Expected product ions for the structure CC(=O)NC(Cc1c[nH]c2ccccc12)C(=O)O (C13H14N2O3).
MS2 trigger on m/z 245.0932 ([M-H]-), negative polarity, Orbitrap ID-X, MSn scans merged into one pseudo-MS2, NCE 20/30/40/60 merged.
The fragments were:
(74.0245 | 50) "C2H4NO2-"|(116.0350 | 20) "C4H6NO3-"|(116.0505 | 63) "C8H6N-"|(142.0661 | 16) "C10H8N-"|(159.0926 | 22) "C10H11N2-"|(201.1028 | 19) "C12H13N2O-"|(203.0819 | 100) "C11H11N2O2-"|(245.0919 | 63) "C13H13N2O3-"
